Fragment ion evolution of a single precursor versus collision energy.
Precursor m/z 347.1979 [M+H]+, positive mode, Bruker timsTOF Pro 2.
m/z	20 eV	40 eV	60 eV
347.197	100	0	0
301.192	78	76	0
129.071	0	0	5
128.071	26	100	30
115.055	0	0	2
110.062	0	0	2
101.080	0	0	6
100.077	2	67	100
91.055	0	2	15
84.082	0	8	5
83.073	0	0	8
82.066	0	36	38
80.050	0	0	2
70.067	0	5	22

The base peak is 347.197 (C19H27N2O4+) when the collision energy is low and 100.077 (C5H10NO+) when it is high.
MS2 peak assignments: 301.192 C18H25N2O2+; 128.071 C6H10NO2+; 100.077 C5H10NO+; 91.055 C7H7+; 82.066 C5H8N+; 70.067 C4H8N+. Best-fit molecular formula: C19H26N2O4. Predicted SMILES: O=C(CN1CCCC1C(=O)O)NCC1(c2ccccc2)CCOCC1.
